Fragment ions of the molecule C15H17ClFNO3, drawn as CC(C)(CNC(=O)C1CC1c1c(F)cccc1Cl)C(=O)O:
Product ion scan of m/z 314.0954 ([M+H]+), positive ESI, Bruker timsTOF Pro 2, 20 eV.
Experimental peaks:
100.077 3 C5H10NO+
162.048 4
169.022 3 C9H7ClF+
197.017 100 C10H7ClFO+
226.043 4 C11H10ClFNO+
268.091 68 C14H16ClFNO+
296.085 79 C15H16ClFNO2+
314.095 4 C15H18ClFNO3+
Collision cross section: 168.6
